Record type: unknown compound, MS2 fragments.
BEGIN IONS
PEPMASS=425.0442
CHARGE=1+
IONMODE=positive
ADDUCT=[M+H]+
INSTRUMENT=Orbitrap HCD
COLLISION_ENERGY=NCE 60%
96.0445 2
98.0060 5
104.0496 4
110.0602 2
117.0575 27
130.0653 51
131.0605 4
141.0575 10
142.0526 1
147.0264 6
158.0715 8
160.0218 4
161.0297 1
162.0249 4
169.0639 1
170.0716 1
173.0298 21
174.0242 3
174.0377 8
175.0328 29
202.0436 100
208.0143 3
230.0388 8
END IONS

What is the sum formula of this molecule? C18H12ClF3N4OS
Top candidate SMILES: O=C(CSc1ccc(-c2ccccn2)nn1)Nc1cc(C(F)(F)F)ccc1Cl
